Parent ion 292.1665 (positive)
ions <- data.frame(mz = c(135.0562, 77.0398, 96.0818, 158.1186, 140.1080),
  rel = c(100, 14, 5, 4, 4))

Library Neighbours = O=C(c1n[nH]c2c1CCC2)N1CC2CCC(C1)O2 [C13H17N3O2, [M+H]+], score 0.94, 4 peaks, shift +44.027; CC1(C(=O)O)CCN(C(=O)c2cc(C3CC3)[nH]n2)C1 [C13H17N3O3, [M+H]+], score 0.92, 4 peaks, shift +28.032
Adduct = [M+H]+
Formula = C15H21N3O3
Fragments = 135.0562 C7H7N2O+; 96.0818 C6H10N+; 77.0398 C6H5+
Groups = carboxylic acid; amide; piperidine; pyrazole
Smiles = O=C(O)CCC1CCCN(C(=O)c2cc(C3CC3)[nH]n2)C1
Name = 3-[1-(5-cyclopropyl-1H-pyrazole-3-carbonyl)piperidin-3-yl]propanoic acid
Instrument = Bruker timsTOF Pro 2
Collision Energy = 40 eV
Ccs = 168.2
